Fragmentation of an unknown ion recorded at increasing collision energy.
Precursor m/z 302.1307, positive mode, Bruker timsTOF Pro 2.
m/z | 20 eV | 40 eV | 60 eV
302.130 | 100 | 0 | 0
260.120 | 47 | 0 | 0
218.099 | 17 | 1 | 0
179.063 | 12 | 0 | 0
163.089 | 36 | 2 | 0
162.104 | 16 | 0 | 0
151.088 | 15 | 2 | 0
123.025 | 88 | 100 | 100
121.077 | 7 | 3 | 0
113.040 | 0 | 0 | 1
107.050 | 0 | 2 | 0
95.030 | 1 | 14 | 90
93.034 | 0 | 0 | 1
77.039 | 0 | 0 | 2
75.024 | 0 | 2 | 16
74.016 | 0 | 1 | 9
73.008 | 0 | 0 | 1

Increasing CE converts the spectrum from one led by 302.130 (C16H17FN3O2+) to one led by 123.025 (C7H4FO+).
Which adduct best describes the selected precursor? [M+H]+. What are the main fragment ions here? 260.120 C14H15FN3O+, 218.099 C13H13FNO+, 123.025 C7H4FO+, 95.030 C6H4F+. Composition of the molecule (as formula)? C16H16FN3O2. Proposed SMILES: Cc1nnc(C23CCC2CCN3C(=O)c2ccccc2F)o1. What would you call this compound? rac-(1R,5R)-2-(2-fluorobenzoyl)-1-(5-methyl-1,3,4-oxadiazol-2-yl)-2-azabicyclo[3.2.0]heptane.
